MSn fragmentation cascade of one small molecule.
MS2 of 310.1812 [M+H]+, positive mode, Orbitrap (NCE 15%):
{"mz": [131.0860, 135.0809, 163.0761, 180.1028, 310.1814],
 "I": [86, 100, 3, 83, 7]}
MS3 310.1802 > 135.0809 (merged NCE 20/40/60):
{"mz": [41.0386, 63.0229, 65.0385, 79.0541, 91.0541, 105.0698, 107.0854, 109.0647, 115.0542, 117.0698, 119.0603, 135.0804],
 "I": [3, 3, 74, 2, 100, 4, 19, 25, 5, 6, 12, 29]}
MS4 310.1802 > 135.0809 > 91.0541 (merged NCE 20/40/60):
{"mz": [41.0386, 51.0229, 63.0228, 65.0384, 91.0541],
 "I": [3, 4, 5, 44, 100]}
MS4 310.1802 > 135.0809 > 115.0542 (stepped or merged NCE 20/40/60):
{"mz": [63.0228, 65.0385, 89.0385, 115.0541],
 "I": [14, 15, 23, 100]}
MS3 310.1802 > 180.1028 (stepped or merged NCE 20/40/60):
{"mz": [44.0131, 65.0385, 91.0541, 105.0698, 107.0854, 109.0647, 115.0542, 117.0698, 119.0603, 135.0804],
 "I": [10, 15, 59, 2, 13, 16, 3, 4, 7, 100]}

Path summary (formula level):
C20H24NO2+ -(C11H13NO)-> C9H11O+ -(C2H4O)-> C7H7+
C20H24NO2+ -(C11H13NO)-> C9H11O+ -(H4O)-> C9H7+
C20H24NO2+ -(C10H10)-> C10H14NO2+
1. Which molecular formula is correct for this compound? C20H23NO2
2. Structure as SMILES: Cc1cccc(OC(C)C(=O)NC2CCCc3ccccc32)c1
